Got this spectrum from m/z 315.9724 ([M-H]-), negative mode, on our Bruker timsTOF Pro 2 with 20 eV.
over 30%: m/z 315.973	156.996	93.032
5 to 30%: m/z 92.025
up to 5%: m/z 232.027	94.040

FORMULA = C11H9Cl2N3O2S
SMILES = O=S(=O)(Cc1c(Cl)cccc1Cl)Nc1ncccn1
